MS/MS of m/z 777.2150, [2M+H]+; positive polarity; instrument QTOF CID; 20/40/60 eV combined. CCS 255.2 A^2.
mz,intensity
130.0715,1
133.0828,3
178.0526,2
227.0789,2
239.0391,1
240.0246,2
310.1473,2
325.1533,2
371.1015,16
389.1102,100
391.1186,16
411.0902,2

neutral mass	388.1035
formula	C20H15F3N2O3
fragments	389.1102 C20H16F3N2O3+
groups	amide, alcohol, benzene ring, trifluoromethyl
smiles	O=C(c1cc(-c2ccccc2C(F)(F)F)on1)N1CC(CO)c2ccccc21
name	(1-{5-[2-(trifluoromethyl)phenyl]-1,2-oxazole-3-carbonyl}-2,3-dihydro-1H-indol-3-yl)methanol
